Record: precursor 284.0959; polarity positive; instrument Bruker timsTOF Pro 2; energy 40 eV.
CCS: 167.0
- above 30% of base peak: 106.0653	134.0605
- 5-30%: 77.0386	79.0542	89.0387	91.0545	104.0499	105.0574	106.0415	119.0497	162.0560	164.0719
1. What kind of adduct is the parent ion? [M+H-CH3OH]+
2. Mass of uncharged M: 315.1140
3. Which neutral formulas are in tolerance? C9H20Cl2FN7 (+2.3 ppm), C14H21NO5S (+2.5 ppm), C16H23Cl2NO (-2.6 ppm), C11H17N5O6 (-9.7 ppm); 41 CHNOPSFCl formulas within 10 ppm
4. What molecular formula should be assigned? C14H21NO5S
5. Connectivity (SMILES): c1cc(CNS(=O)(=O)CCCC)cc(C(=O)OC)c1OC
